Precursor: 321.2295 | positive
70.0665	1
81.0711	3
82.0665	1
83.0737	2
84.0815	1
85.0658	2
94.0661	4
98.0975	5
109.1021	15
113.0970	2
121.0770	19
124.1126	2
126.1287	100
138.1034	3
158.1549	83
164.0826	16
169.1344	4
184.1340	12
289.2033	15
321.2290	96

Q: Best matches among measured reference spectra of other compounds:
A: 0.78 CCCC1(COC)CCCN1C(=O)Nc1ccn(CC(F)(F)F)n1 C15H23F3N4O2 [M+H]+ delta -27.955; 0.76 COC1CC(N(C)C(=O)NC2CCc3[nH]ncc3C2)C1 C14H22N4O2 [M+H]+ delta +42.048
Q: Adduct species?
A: [M+H]+
Q: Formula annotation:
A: C17H28N4O2
Q: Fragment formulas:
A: 158.1549 C9H20NO+; 126.1287 C8H16N+; 121.0770 C7H9N2+
Q: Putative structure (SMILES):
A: CCCC1(COC)CCCN1C(=O)NC1CCc2[nH]ncc2C1
Q: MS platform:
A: Bruker timsTOF Pro 2
Q: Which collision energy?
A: stepped 20/40/60 eV
